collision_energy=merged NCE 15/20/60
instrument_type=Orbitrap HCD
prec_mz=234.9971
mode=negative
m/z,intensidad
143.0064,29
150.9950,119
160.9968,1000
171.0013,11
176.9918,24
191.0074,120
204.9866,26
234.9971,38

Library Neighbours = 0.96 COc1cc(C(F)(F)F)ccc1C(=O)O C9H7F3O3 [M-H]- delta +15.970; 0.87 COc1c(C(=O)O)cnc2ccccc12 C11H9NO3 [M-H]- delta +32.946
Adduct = [M-H]-
Neutral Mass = 236.0052
Formula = C9H7ClF2O3
Precursor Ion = C9H6ClF2O3-
Fragments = 191.0074 C8H6ClF2O-, 160.9968 C7H4ClF2-, 150.9950 C8H4ClO-
Neutral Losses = CO2 (carbon dioxide) to 191.0074
Smiles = COc1ccc(Cl)cc1C(F)(F)C(=O)O
